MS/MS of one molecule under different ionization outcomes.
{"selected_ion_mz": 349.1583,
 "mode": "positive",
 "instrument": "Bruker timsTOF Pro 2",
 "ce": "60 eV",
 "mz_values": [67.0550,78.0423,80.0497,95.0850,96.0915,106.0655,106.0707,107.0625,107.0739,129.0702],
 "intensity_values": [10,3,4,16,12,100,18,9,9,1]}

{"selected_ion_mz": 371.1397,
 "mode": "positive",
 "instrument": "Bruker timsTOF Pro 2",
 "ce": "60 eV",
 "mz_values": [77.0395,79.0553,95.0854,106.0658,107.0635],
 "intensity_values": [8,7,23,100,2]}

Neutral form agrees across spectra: 348.1510 from 349.1583 as [M+H]+; 348.1505 from 371.1397 as [M+Na]+.
{"formula": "C18H24N2O3S", "fragments": "from the [M+Na]+ precursor, 106.0658 C7H8N+, 95.0854 C7H11+, 79.0553 C6H7+, 77.0395 C6H5+", "smiles": "C=CCNS(=O)(=O)Cc1ccc(NC(=O)C2CC3CCC2C3)cc1"}
